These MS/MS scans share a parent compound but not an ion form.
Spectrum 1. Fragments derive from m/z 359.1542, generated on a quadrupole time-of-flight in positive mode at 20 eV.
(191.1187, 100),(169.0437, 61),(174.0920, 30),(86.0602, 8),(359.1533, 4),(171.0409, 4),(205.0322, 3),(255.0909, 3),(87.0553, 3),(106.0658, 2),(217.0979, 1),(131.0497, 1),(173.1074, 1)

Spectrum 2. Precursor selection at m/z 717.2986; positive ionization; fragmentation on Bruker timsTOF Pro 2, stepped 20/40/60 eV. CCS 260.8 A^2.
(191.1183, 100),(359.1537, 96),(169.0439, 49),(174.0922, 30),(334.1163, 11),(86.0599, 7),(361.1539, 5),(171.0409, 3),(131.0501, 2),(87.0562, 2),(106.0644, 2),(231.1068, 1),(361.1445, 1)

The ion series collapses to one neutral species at 358.1469 from 359.1542 as [M+H]+; 358.1457 from 717.2986 as [2M+H]+.
Identify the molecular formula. C18H22N4O2S. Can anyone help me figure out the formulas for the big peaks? from the [M+H]+ precursor, 191.1187 C11H15N2O+, 174.0920 C11H12NO+, 169.0437 C7H9N2OS+, 86.0602 C4H8NO+. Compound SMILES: CCCc1cnc(NC(=O)N2CCNC(=O)CC2c2ccccc2)s1.
